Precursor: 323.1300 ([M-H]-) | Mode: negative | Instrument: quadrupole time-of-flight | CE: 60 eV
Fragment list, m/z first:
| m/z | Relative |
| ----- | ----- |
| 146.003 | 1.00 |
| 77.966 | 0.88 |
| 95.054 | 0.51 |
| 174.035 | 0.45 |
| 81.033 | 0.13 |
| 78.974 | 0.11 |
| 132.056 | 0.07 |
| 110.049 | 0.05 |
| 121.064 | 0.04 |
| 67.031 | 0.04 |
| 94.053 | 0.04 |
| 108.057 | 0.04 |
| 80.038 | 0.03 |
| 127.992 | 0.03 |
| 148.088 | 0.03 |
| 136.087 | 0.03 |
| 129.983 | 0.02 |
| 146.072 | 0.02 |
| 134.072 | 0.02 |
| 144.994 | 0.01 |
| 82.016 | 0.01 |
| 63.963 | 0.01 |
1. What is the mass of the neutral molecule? 324.1368
2. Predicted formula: C13H20N6O2S
3. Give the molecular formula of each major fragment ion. 174.035 C5H8N3O2S-; 146.003 C3H4N3O2S-; 132.056 C7H6N3-; 78.974 HNO2S-; 77.966 NO2S-
4. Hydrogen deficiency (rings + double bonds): 7
5. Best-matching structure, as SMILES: CCn1cnc(S(=O)(=O)N2CCCCC2c2n[nH]c(C)n2)c1
